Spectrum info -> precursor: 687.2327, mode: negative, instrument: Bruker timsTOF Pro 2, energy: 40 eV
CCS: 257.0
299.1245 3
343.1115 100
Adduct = [2M-H]-
Formula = C18H20N2O3S
